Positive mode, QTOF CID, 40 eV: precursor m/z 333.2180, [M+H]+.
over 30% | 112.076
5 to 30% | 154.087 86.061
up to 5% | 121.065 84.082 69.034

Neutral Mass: 332.2100
Precursor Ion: C19H29N2O3+
Fragments: 154.087 C8H12NO2+, 121.065 C8H9O+, 112.076 C6H10NO+, 86.061 C4H8NO+
Formula: C19H28N2O3
Rdbe: 7
Smiles: CC(C)Oc1ccc(CCNC(=O)CC(C)N2CCCC2=O)cc1
